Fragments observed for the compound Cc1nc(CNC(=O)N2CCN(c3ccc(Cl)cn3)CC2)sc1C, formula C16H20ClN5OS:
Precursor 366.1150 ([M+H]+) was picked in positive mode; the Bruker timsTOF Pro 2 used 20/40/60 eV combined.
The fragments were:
# +++ [> 30 %]
126.038 169.044 198.080
# ++ [5–30 %]
86.018 155.038
# + [≤ 5 %]
70.995 85.011 366.115
